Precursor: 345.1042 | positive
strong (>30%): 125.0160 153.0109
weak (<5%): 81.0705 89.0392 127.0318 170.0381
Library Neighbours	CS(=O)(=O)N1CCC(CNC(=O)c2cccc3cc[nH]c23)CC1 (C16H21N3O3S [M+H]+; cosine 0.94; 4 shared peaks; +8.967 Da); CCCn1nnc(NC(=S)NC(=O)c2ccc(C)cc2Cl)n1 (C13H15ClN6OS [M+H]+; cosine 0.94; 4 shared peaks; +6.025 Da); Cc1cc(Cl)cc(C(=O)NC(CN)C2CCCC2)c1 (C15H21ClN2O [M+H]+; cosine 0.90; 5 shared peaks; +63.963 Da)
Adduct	[M+H]+
Formula	C15H21ClN2O3S
Fragments	153.0109 C8H6ClO+, 125.0160 C7H6Cl+
Groups	amide, sulfonamide, benzene ring, aryl chloride
Smiles	Cc1cc(Cl)cc(C(=O)NCC2CCCC2NS(C)(=O)=O)c1
Name	3-chloro-N-[(2-methanesulfonamidocyclopentyl)methyl]-5-methylbenzamide
Instrument	Bruker timsTOF Pro 2
Collision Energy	40 eV
Ccs	180.1
